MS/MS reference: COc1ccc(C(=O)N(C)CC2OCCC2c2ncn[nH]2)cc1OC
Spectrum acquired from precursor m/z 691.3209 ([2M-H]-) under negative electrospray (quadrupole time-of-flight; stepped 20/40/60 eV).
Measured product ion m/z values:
# mass  Abund  Annotation
120.0568  3  C6H6N3-
180.0675  3  C9H10NO3-
194.0826  9  C10H12NO3-
345.1574  100  C17H21N4O4-
